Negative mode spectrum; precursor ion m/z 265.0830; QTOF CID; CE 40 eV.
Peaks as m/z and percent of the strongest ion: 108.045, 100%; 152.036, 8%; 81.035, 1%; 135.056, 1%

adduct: [M-H]-
formula: C12H14N2O5
rdbe: 7
name: 4-(2-cyclopropyl-1,3-oxazole-4-carbonyl)morpholine-3-carboxylic acid
smiles: O=C(O)C1COCCN1C(=O)c1coc(C2CC2)n1
